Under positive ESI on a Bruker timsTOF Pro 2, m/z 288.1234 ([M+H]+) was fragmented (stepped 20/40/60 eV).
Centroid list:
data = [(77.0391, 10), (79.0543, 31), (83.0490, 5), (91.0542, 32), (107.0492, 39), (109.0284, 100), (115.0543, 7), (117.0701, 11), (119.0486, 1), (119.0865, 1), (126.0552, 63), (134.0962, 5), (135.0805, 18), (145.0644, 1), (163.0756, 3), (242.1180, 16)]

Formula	C16H17NO4
Smiles	c1(C)ccc(C(=O)NC(CC)(C(=O)O)c2ccccc2)o1
Name	2-[(5-methylfuran-2-yl)formamido]-2-phenylbutanoic acid
